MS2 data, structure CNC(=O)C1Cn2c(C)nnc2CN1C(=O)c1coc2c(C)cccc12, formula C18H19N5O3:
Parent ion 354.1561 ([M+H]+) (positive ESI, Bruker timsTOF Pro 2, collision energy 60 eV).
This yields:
77.039;201  96.056;41  102.047;33  103.055;219  131.049;360  137.083;21  145.065;70  159.044;999  172.076;35
